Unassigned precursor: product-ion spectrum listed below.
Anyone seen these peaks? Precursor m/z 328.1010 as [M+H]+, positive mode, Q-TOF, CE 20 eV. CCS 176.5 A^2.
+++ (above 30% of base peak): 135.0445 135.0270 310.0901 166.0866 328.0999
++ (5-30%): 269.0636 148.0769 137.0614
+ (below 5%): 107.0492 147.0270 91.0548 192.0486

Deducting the [M+H]+ adduct from the precursor gives 328.1010 - 1.0073 = 327.0937 Da.
Mass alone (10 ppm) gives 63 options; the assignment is C18H17NO3S, error +2.5 ppm, RDBE 11.
Identify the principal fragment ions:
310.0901 C18H16NO2S+, loss of water (H2O)
166.0866 C9H12NO2+, loss of C9H6OS
148.0769 C9H10NO+, loss of C9H8O2S
147.0270 C9H7S+, loss of C9H11NO3
135.0445 C8H7O2+, loss of C10H11NOS
135.0270 C8H7S+, loss of C10H11NO3
107.0492 C7H7O+, loss of C11H11NO2S
Fragment-to-structure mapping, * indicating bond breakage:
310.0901 *C(=O)c1ccc(CN(C)C(=O)C2CSc3ccccc32)cc1
166.0866 *N(C)Cc1ccc(C(=O)O)cc1
135.0445 *Cc1ccc(C(=O)O)cc1
135.0270 *C1CSc2ccccc21
Result: 4-{[1-(2,3-dihydro-1-benzothiophen-3-yl)-N-methylformamido]methyl}benzoic acid | C18H17NO3S | CN(Cc1ccc(C(=O)O)cc1)C(=O)C1CSc2ccccc21
